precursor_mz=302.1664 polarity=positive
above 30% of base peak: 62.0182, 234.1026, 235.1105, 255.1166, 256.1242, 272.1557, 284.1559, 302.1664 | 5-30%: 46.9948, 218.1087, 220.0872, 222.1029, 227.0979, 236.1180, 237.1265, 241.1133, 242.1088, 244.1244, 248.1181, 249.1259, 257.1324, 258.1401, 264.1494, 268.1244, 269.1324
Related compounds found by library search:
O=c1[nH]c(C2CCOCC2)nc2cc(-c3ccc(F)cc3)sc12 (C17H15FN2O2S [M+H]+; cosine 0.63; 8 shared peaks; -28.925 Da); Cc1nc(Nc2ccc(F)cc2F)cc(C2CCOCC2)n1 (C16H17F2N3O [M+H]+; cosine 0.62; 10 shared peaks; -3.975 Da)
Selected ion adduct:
[M+H]+
Formulas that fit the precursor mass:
C17H20FN3O (+0.3 ppm), C19H24ClN (-2.0 ppm), C14H21F2N3O2 (-3.5 ppm), C20H19N3 (+4.1 ppm); 8 CHNOPSFCl formulas within 5 ppm
What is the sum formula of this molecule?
C17H20FN3O
Elemental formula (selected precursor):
C17H21FN3O+
What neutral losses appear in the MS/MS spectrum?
H2O (water) to 284.1559, CH2O (formaldehyde) to 272.1557
Propose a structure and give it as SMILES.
Cc1ccc(C)c(Nc2ncnc(C3CCOCC3)c2F)c1
Which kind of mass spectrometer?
Orbitrap ID-X
Which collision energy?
NCE 60%
